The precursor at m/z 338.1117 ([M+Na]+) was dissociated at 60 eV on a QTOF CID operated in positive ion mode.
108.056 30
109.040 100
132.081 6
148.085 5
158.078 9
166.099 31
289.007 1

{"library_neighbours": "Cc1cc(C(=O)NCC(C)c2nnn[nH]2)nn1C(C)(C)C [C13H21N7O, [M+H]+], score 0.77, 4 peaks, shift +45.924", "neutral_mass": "315.1219", "candidate_formulas": "C16H23ClFNS (+0.3 ppm), C16H17N3O4 (+1.8 ppm), C10H26N3O2PS2 (+6.6 ppm); 43 CHNOPSFCl formulas within 10 ppm", "formula": "C16H17N3O4", "fragments": "109.040 C5H5N2O+", "smiles": "NC(=O)CCn1nc(-c2ccc3c(c2)OCCCO3)ccc1=O"}
